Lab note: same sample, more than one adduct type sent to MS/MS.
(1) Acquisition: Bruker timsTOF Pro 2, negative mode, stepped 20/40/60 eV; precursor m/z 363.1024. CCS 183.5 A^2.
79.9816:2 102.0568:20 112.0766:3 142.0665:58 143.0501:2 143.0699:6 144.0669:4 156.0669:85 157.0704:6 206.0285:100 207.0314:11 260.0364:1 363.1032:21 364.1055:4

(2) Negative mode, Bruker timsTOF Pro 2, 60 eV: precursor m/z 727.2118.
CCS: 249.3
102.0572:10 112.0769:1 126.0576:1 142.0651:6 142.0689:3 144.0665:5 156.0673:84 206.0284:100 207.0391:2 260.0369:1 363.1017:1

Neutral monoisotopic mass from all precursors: 364.1097 from 363.1024 as [M-H]-; 364.1095 from 727.2118 as [2M-H]-.
Q: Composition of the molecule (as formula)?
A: C17H20N2O5S
Q: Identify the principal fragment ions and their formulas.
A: from the [M-H]- precursor, 206.0285 C10H8NO2S-; 156.0669 C7H10NO3-; 144.0669 C6H10NO3-; 112.0766 C6H10NO-; 102.0568 C4H8NO2-
Q: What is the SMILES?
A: CC(C)(NC(=O)CCNS(=O)(=O)c1ccc2ccccc2c1)C(=O)O
